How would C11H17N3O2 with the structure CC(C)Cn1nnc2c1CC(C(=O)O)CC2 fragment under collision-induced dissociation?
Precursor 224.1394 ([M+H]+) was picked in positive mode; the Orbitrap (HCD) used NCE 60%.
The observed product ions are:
INTENSE (>30%): 67.0538 [C5H7+]. MODERATE (5-30%): 41.0384 [C3H5+]	57.0696 [C4H9+]	94.0647	95.0487	95.0725	122.0708 [C6H8N3+]	168.0763 [C7H10N3O2+]. FAINT (<5%): 53.0383 [C4H5+]	65.0382 [C5H5+]	79.0538.
